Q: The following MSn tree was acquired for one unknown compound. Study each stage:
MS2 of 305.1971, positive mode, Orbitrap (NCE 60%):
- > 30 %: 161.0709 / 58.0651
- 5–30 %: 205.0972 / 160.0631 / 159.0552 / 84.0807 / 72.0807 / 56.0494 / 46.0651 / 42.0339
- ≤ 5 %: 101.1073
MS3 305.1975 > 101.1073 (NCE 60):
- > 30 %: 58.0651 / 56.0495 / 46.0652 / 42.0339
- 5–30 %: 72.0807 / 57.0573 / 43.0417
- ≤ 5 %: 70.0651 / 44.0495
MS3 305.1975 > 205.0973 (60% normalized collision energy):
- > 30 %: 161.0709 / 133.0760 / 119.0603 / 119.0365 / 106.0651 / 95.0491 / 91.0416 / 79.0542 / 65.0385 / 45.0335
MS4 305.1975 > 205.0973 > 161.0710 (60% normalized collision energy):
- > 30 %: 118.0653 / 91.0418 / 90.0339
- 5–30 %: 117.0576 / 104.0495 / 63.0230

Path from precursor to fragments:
C16H25N4O2+ -(C11H12N2O2)-> C5H13N2+
C16H25N4O2+ -(C5H12N2)-> C11H13N2O2+ -(C2H4O)-> C9H9N2O+
PRECURSOR_TYPE:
[M+H]+
What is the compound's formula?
C16H24N4O2
Please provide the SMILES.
CN(C)C1CN(C(=O)Nc2cccc(N3CCOCC3)c2)C1
